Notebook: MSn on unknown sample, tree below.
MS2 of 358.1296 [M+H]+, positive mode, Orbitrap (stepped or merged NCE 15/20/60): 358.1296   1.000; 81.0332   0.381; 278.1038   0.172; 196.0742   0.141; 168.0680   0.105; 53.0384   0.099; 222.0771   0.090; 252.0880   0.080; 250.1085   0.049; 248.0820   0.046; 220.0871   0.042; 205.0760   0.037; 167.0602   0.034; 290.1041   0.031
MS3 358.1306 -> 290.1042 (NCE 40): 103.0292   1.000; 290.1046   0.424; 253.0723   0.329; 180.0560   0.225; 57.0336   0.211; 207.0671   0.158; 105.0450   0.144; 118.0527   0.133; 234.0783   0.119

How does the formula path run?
C20H16N5O2+ -(C4H4O)-> C16H12N5O+
{"formula": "C20H15N5O2", "smiles": "C#CCNC(=O)c1cc(-c2cccnc2)nc2c1cnn2Cc1ccco1"}
